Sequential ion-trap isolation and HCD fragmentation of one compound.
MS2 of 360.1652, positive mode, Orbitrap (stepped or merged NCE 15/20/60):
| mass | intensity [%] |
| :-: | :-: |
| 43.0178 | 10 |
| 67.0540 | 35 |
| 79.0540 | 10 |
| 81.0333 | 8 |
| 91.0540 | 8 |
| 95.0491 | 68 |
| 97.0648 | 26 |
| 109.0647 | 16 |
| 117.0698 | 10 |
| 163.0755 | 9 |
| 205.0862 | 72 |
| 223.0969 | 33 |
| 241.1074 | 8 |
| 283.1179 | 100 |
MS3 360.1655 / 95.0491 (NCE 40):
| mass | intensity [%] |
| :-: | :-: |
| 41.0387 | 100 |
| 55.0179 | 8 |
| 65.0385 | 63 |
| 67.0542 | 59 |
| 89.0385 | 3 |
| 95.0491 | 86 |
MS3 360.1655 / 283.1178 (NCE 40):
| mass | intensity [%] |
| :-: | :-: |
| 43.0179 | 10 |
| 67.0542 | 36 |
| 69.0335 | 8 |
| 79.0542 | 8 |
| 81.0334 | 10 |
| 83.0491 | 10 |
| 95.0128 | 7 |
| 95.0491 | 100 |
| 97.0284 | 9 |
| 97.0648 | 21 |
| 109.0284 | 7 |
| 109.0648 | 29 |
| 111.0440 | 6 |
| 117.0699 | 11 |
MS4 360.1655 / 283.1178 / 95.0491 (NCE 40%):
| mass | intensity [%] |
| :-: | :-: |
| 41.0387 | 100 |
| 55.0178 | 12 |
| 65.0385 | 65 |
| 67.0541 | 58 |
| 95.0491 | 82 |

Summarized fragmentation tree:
C16H26NO8+, minus C10H19NO7 gives C6H7O+
C16H26NO8+, minus C2H7NO2 gives C14H19O6+, minus C8H12O5 gives C6H7O+
1. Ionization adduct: [M+NH4]+
2. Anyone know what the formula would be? C16H22O8
3. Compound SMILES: CC(=O)OC(C)C(C=CC(O)C(O)C1CC=CC(=O)O1)OC(C)=O
4. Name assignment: 6-(1,2-Dihydroxy-5,6-diacetoxy-3-heptenyl)-5,6-dihydro-2H-pyran-2-one
